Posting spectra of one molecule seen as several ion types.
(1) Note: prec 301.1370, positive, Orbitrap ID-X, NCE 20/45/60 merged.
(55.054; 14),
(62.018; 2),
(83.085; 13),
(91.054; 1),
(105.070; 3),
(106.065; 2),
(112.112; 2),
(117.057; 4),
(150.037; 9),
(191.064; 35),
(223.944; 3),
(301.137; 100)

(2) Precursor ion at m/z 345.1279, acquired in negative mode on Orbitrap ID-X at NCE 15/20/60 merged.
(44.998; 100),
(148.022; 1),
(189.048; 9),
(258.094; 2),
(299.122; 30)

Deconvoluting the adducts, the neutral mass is 300.1297 from 301.1370 as [M+H]+, 300.1297 from 345.1279 as [M+HCOO]-.
Formula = C17H20N2OS
Fragments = from the [M+H]+ precursor, 191.064 C10H11N2S+, 117.057 C8H7N+, 83.085 C6H11+, 55.054 C4H7+
Smiles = Cc1nc(-c2cccc(NC(=O)C3CCCCC3)c2)cs1
